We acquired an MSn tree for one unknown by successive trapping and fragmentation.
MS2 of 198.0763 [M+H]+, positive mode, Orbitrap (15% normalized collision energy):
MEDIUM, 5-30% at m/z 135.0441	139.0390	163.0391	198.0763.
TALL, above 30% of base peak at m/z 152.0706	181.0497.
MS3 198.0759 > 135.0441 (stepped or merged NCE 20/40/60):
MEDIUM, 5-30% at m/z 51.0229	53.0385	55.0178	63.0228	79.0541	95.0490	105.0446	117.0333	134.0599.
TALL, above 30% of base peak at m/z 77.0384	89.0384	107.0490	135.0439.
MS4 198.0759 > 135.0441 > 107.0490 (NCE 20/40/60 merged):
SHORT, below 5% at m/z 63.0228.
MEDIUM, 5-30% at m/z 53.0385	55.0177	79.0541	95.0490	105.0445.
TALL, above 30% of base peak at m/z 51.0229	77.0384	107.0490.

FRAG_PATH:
C9H12NO4+ -(CH5NO2)-> C8H7O2+ -(CO)-> C7H7O+
Q: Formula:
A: C9H11NO4
Q: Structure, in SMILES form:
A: NC(Cc1ccc(O)c(O)c1)C(=O)O
Q: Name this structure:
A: Dl-dopa
